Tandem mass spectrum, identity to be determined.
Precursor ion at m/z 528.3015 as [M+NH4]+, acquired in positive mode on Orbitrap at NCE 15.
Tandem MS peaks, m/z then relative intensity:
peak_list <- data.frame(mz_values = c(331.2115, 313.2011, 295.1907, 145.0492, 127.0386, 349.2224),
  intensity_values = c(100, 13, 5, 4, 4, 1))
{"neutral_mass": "510.2676", "formula": "C23H42O12", "class": "Lipids and lipid-like molecules / Saccharolipids", "groups": "ester; alcohol; glycoside; long alkyl chain", "smiles": "CC(C)CCCCCCCC(=O)OCC1OC(OC2OC(CO)C(O)C(O)C2O)C(O)C(O)C1O"}
